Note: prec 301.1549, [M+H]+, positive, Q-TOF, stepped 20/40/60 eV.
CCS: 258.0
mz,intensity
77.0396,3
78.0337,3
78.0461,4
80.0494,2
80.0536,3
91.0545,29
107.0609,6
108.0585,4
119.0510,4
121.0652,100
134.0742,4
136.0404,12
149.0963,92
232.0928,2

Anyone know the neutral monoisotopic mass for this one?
300.1474
Q: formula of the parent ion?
C17H21N2O3+
Propose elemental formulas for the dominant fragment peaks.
149.0963 C10H13O+; 136.0404 C7H6NO2+; 134.0742 C9H10O+; 121.0652 C8H9O+; 119.0510 C8H7O+; 107.0609 C6H7N2+; 91.0545 C7H7+; 78.0461 C6H6+
Q: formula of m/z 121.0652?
C8H9O+
Which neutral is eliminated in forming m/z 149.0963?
C7H8N2O2
Are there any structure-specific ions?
91.0545 = benzyl/tropylium; 77.0396 = phenyl
Anyone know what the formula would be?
C17H20N2O3
What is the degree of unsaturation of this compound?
9
Detected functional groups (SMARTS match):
amide; methoxy; benzene ring; pyridine
Putative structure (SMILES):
C(C)C(NC(=O)Cn1ccccc1=O)c1ccc(OC)cc1
